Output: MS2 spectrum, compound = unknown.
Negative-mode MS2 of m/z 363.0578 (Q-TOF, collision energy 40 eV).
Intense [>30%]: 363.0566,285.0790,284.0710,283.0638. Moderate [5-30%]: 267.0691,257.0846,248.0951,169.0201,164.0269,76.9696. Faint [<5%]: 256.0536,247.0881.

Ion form [M-H]-; neutral M computed as 363.0578 + 1.0073 = 364.0651.
formula_candidates=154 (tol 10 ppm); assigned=C17H17ClN2O3S; error=+0.6 ppm; rdbe=10
Breaking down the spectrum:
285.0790 C16H14ClN2O-, loss of CH2O2S
283.0638 C16H12ClN2O-, loss of CH4O2S
267.0691 C16H12ClN2-, loss of CH4O3S
257.0846 C15H14ClN2-, loss of C2H2O3S
256.0536 C15H11ClNO-, loss of C2H5NO2S
248.0951 C16H12N2O-, loss of CH4ClO2S
247.0881 C16H11N2O-, loss of CH5ClO2S
164.0269 C9H7ClN-, loss of C8H9NO3S
76.9696 CHO2S-, loss of C16H15ClN2O
Bond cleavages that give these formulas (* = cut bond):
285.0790 *Nc1cccc(C(=O)N2CCCc3cc(Cl)ccc32)c1
283.0638 *Nc1cccc(C(=O)N2CCCc3cc(Cl)ccc32)c1
248.0951 *Nc1cccc(C(=O)N2CCCc3cc(*)ccc32)c1
247.0881 *Nc1cccc(C(=O)N2CCCc3cc(*)ccc32)c1
Compound: CS(=O)(=O)Nc1cccc(C(=O)N2CCCc3cc(Cl)ccc32)c1; Formula: C17H17ClN2O3S
